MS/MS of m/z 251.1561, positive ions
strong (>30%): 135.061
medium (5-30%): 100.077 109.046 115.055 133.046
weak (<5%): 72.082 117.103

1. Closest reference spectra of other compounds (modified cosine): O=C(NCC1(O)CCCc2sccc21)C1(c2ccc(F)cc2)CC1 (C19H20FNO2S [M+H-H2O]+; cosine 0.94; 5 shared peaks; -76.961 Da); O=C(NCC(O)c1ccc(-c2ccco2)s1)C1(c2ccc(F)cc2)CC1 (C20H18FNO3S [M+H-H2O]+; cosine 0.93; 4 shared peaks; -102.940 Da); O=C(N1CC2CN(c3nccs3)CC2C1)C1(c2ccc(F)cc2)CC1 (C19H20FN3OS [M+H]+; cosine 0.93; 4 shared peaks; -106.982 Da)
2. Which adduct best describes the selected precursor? [M+H]+
3. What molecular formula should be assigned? C14H19FN2O
4. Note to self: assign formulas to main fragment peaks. 135.061 C9H8F+, 133.046 C9H6F+, 100.077 C5H10NO+
5. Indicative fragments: 109.046 = fluorobenzyl
6. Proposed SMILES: c1cc(F)cc2c1CCC2NCC(C)(C)C(N)=O
7. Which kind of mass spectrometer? Bruker timsTOF Pro 2
8. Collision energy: 40 eV
